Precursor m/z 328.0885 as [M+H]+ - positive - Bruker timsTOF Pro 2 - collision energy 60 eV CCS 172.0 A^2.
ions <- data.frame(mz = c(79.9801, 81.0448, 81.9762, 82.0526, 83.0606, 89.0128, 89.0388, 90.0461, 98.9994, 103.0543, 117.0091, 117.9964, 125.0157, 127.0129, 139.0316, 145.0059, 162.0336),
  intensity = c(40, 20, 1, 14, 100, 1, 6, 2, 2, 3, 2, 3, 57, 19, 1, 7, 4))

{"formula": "C14H18ClN3O2S", "smiles": "CC(C)C(NS(=O)(=O)c1cnn(C)c1)c1ccc(Cl)cc1"}
